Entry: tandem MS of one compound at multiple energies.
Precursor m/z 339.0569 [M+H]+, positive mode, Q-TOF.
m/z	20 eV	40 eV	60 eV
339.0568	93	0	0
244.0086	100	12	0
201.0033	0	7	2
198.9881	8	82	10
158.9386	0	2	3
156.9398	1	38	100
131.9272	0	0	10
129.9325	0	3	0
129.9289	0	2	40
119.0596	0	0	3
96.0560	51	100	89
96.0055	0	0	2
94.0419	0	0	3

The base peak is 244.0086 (C8H11BrN3O+) when the collision energy is low and 156.9398 (C4H2BrN2+) when it is high.
- Determine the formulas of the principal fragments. 244.0086 C8H11BrN3O+, 198.9881 C7H8BrN2+, 156.9398 C4H2BrN2+, 96.0560 C4H6N3+
- Chemical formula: C12H15BrN6O
- What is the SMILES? CC(C)c1ncc(Br)c(C(=O)NC(C)c2nc[nH]n2)n1
